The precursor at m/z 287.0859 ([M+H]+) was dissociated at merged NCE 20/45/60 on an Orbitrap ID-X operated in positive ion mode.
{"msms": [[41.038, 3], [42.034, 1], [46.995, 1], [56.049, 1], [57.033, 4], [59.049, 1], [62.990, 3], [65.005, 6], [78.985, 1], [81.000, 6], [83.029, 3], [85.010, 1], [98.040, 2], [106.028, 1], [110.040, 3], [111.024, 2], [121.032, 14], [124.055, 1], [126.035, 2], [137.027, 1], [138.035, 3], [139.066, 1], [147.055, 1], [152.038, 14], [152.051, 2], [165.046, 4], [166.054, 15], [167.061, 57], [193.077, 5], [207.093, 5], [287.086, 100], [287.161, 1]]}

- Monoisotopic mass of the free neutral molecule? 286.0787
- Which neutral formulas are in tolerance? C12H15FN2O3S (-0.4 ppm), C12H12F6O (-2.1 ppm), C9H13F3N2O5 (+3.4 ppm); 20 CHNOPSFCl formulas within 5 ppm
- Identify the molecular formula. C12H15FN2O3S
- Report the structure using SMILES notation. CC(CS(C)(=O)=O)N(C)c1nc2c(F)cccc2o1
